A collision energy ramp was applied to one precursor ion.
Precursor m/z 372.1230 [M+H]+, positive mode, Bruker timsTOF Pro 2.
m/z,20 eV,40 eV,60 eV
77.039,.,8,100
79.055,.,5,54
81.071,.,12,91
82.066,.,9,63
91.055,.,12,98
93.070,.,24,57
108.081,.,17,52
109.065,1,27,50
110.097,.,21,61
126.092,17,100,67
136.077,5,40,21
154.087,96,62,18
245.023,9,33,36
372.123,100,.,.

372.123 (C18H19ClN5O2+) is most intense at low collision energy but is overtaken by 77.039 (C6H5+) at high collision energy.
Question: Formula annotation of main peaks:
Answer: 245.023 C11H6ClN4O+, 154.087 C8H12NO2+, 136.077 C8H10NO+, 126.092 C7H12NO+, 110.097 C7H12N+, 109.065 C7H9O+, 108.081 C7H10N+, 93.070 C7H9+
Question: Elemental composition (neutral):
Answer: C18H18ClN5O2
Question: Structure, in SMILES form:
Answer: N#Cc1cc(Cl)ccc1-n1ccc(NC(=O)N2CCC3CCC(O)C32)n1
